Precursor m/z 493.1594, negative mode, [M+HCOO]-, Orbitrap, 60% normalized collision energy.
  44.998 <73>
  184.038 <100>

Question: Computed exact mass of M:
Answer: 448.1610
Question: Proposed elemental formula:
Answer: C23H23F3N2O4
Question: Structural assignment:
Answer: COc1cc(C=CC(=O)NCCn2c(C(F)(F)F)cc3ccccc32)cc(OC)c1OC
Question: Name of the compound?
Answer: TG6-10-1
